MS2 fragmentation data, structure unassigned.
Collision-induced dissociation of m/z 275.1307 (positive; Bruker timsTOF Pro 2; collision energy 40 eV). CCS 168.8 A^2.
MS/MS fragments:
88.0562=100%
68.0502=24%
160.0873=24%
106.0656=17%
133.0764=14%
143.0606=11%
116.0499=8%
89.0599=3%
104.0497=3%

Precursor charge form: [M+H]+. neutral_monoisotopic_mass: 274.1230. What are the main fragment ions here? 160.0873 C9H10N3+, 88.0562 C4H7FN+, 68.0502 C4H6N+. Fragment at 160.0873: C9H10N3+. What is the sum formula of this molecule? C14H15FN4O. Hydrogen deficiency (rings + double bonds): 9. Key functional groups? amide, secondary amine, benzene ring, pyrrolidine, pyrazole. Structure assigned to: (2R,4S)-4-fluoro-N-(1-phenyl-1H-pyrazol-4-yl)pyrrolidine-2-carboxamide. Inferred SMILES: O=C(Nc1cnn(-c2ccccc2)c1)C1CC(F)CN1.
